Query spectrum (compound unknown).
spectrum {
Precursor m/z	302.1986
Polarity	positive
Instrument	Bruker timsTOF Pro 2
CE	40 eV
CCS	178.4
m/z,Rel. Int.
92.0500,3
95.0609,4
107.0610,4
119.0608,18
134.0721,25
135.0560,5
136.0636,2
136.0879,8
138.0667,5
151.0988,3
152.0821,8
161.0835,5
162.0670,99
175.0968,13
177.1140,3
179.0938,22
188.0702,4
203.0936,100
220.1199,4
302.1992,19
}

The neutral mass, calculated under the [M+H]+ assumption, is 302.1986 - 1.0073 = 301.1913 Da.
With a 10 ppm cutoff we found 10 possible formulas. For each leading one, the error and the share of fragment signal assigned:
C8H25ClFN9 +2.6 ppm, 38%
C16H23N5O +3.5 ppm, 96%
C16H31NS2 +5.1 ppm, 39%
Unlike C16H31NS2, C16H23N5O can explain m/z 162.0670, namely as C8H8N3O+.
Fragment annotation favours C16H23N5O, with a +3.5 ppm error and RDBE of 8.
Product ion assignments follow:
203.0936 C10H11N4O+, loss of C6H13N
175.0968 C9H11N4+, loss of C7H13NO
162.0670 C8H8N3O+, loss of C8H16N2
161.0835 C8H9N4+, loss of C8H15NO
152.0821 C7H10N3O+, loss of C9H14N2
138.0667 C6H8N3O+, loss of C10H16N2
136.0879 C7H10N3+, loss of C9H14N2O
135.0560 C7H7N2O+, loss of C9H17N3
134.0721 C7H8N3+, loss of C9H16N2O
Spectrum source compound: Cc1nn(C)c(-n2ccnc2C)c1C(=O)NCC1CCCC1, C16H23N5O.
